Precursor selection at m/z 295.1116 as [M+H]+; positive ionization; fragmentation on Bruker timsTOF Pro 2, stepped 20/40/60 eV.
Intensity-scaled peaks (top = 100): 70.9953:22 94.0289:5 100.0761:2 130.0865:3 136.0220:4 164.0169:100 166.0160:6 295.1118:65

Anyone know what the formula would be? C14H18N2O3S. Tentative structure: OCCC1COCCN1Cc1csc(-c2ccco2)n1.
